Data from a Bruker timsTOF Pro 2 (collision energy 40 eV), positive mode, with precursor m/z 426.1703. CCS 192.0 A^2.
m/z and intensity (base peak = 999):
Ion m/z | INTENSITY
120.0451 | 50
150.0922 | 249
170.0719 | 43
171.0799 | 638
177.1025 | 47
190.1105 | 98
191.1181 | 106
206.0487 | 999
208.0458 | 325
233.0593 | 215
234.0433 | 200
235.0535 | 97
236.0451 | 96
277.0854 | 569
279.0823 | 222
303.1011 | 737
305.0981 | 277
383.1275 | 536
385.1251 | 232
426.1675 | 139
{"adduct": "[M+H]+", "formula": "C22H24ClN5O2", "smiles": "COc1ccccc1N1CCN(C(=O)c2nc(-n3nc(C)cc3C)ccc2Cl)CC1"}
